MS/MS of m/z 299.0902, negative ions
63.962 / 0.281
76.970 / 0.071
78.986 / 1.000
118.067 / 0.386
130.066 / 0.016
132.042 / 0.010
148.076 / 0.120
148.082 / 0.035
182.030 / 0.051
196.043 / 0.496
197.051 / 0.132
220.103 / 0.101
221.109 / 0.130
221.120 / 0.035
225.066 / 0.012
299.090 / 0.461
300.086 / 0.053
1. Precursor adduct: [M-H]-
2. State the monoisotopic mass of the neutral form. 300.0966
3. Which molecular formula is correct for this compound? C13H20N2O2S2
4. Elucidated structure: Cc1c(CN2CCSCC2)cccc1NS(C)(=O)=O
5. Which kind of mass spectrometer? Bruker timsTOF Pro 2
6. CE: 40 eV
7. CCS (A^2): 175.2
